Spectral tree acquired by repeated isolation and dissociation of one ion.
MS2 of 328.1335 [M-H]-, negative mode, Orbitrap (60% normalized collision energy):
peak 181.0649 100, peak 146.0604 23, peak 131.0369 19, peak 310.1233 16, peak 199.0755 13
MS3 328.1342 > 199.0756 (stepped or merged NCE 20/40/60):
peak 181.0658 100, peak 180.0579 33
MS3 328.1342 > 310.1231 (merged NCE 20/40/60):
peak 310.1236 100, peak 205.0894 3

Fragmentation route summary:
C22H18NO2- -(H2O)-> C22H16NO-
- State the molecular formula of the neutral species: C22H19NO2
- Elucidated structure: CCc1ccccc1NC(=O)c1ccc(C(=O)c2ccccc2)cc1
